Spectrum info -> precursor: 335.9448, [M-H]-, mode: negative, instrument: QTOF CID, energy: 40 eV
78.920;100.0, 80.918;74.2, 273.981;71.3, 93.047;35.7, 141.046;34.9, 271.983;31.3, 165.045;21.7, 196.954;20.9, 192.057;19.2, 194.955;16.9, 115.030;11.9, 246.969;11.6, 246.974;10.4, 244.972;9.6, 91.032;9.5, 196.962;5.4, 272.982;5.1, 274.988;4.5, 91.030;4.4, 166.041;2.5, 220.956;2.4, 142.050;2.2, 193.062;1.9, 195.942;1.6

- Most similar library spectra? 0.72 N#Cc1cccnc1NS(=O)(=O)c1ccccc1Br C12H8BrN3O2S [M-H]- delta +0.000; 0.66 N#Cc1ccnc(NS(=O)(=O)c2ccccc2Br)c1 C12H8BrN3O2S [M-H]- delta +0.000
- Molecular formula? C12H8BrN3O2S
- SMILES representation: N#Cc1ccc(S(=O)(=O)Nc2ccccn2)cc1Br
- Annotated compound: 3-bromo-4-cyano-N-(pyridin-2-yl)benzene-1-sulfonamide
